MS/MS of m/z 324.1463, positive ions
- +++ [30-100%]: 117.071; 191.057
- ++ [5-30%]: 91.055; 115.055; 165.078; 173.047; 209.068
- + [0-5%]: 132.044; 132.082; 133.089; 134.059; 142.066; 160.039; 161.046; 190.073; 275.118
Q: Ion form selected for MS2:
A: [M+H]+
Q: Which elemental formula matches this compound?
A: C17H17N5O2
Q: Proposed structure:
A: O=C(NC1CC1c1ccccc1)c1nc2ncc(CCO)cn2n1
Q: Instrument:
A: Bruker timsTOF Pro 2
Q: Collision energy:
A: 40 eV
